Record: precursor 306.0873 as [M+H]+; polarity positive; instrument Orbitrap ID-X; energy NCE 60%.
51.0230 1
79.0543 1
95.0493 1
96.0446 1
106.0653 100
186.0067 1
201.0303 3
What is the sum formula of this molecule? C15H13F2N3S. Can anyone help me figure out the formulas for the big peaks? 106.0653 C7H8N+. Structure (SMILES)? CN(CCc1ccncc1)c1nc2c(F)cc(F)cc2s1.
